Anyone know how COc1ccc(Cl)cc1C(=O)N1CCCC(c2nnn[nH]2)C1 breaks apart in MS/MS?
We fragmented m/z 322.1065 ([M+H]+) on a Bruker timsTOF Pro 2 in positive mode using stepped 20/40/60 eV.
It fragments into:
strong (>30%): 169.006
medium (5-30%): 111.000 125.987 322.107
weak (<5%): 77.040 153.983
